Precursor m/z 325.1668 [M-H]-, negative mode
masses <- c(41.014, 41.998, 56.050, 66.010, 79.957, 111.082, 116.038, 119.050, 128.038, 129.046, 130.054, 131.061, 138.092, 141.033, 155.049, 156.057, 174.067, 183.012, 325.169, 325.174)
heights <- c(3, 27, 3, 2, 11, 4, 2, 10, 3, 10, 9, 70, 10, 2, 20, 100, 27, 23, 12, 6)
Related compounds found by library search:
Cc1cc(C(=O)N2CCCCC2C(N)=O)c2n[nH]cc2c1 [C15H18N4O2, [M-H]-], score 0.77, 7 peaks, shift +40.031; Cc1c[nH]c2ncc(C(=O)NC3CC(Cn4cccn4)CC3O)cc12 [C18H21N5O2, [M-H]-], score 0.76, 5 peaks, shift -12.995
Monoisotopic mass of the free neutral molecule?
326.1743
Candidate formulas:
C18H22N4O2 (-0.6 ppm), C9H24FN8O2P (-1.0 ppm), C11H22N10S (-2.7 ppm), C17H26O6 (+3.5 ppm); 17 CHNOPSFCl formulas within 5 ppm
Give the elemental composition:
C18H22N4O2
What's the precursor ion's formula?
C18H21N4O2-
Which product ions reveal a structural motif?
41.998 = cyanate
Sum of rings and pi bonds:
10
Annotated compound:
N-cyclopropyl-1-(5-methyl-2H-indazole-7-carbonyl)piperidine-3-carboxamide
Proposed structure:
Cc1cc(C(=O)N2CCCC(C(=O)NC3CC3)C2)c2[nH]ncc2c1
Instrument:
Orbitrap ID-X, MSn scans merged into one pseudo-MS2
Energy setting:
NCE 20/40/45/60 merged
